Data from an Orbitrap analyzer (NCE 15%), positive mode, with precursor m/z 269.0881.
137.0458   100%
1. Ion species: [M+H]+
2. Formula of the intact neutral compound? C10H12N4O5
3. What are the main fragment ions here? 137.0458 C5H5N4O+
4. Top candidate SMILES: C1(O)C(O)C(CO)OC1n1cnc2c(=O)nc[nH]c21
5. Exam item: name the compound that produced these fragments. inosine
6. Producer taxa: Homo sapiens, Fritillaria thunbergii and others
